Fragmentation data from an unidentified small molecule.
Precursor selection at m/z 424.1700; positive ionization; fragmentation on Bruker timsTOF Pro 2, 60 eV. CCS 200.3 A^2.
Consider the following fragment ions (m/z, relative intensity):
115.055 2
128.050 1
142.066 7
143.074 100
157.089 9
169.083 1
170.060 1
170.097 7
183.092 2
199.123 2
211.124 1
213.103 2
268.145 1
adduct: [M+H]+
formula: C23H25N3O3S
smiles: Cc1ccc(S(=O)(=O)N2CCCN(C(=O)c3cc(C)nc4ccccc34)CC2)cc1
